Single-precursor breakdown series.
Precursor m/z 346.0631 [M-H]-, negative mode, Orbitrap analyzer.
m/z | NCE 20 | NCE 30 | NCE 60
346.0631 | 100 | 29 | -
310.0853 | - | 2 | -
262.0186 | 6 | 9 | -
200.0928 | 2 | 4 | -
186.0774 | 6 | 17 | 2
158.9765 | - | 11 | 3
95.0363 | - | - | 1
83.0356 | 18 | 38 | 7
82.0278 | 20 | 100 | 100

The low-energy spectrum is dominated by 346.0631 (C16H14Cl2N5-), the high-energy spectrum by 82.0278 (C2H2N4-).
Fragments	186.0774 C9H8N5-, 158.9765 C7H5Cl2-, 83.0356 C2H3N4-, 82.0278 C2H2N4-
Formula	C16H15Cl2N5
Smiles	Clc1cccc(Cl)c1CNc1ccc(CNc2ncn[nH]2)cc1
